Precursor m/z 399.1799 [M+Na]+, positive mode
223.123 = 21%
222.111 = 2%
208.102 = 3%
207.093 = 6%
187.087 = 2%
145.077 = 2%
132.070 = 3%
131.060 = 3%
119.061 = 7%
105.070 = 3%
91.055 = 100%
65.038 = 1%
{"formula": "C22H24N4O2", "precursor_ion": "C22H24N4NaO2+", "smiles": "c1ccccc1CN1C(=O)C(C)CN(Cc2noc(CC)n2)c2ccccc21", "instrument": "Bruker timsTOF Pro 2", "collision_energy": "60 eV", "ccs": "188.0"}
